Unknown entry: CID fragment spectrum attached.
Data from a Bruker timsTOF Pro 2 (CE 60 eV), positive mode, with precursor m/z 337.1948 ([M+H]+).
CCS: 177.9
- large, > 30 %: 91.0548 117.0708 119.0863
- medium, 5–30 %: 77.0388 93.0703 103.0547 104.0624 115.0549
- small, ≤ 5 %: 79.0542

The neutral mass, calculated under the [M+H]+ assumption, is 337.1948 - 1.0073 = 336.1875 Da.
Entry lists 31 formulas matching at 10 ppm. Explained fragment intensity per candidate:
C16H22F2N6 +0.4 ppm, 100%
C26H24 -0.8 ppm, 100%
C18H28N2O2S +1.1 ppm, 100%
C23H25FO -4.2 ppm, 100%
No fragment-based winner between C18H28N2O2S and C26H24; C18H28N2O2S is assigned (+1.1 ppm, RDBE 6).
Here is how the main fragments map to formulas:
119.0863 C9H11+, loss of C9H18N2O2S
117.0708 C9H9+, loss of C9H20N2O2S
104.0624 C8H8+, loss of C10H21N2O2S
103.0547 C8H7+, loss of C10H22N2O2S
91.0548 C7H7+, loss of C11H22N2O2S; benzyl/tropylium
Matched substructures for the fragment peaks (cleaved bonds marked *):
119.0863 *CCc1ccc(C)cc1
117.0708 *CCc1ccc(C)cc1
104.0624 *Cc1ccc(C)cc1
103.0547 *Cc1ccc(C)cc1
Verdict: Cc1ccc(CCN2CCC(N3CCS(=O)(=O)CC3)CC2)cc1 (formula C18H28N2O2S).
